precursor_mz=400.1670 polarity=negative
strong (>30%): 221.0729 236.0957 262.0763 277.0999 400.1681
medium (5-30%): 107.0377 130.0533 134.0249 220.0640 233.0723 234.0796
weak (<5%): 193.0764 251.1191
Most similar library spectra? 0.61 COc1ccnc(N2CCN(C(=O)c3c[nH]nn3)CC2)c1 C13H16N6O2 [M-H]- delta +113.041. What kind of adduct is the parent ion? [M-H]-. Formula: C24H23N3O3. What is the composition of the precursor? C24H22N3O3-. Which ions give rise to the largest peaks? 277.0999 C17H13N2O2-, 262.0763 C16H10N2O2-, 236.0957 C15H12N2O-, 234.0796 C15H10N2O-, 221.0729 C14H9N2O-. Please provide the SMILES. COc1ccc(Cc2nc3ccccc3n2CC(=O)Nc2ccccc2OC)cc1. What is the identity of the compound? N-(2-methoxyphenyl)-2-{2-[(4-methoxyphenyl)methyl]-1H-1,3-benzodiazol-1-yl}acetamide. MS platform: Bruker timsTOF Pro 2. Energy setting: 20/40/60 eV combined. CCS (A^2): 197.8.
